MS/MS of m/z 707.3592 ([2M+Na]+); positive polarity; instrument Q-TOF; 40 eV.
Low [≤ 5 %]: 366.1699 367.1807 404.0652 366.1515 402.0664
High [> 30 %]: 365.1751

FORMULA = C19H23FN4O
